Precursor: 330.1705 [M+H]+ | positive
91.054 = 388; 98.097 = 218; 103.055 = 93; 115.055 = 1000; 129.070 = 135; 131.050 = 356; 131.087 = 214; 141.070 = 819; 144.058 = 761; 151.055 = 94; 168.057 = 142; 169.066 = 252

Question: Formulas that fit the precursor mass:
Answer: C12H29ClN3O3P (-0.9 ppm), C19H23NO4 (+1.6 ppm), C10H22F3N7S (+6.9 ppm), C17H22F3NO2 (+9.0 ppm), C14H21F2N5O2 (-9.4 ppm); 36 CHNOPSFCl formulas within 10 ppm
Question: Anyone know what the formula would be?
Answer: C19H23NO4
Question: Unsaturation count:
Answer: 9
Question: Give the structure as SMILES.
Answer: CC1CN(C(=O)C2CC23CCOc2ccccc23)CC1(C)C(=O)O
Question: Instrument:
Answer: Bruker timsTOF Pro 2
Question: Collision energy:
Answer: 60 eV
Question: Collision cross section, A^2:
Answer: 176.6
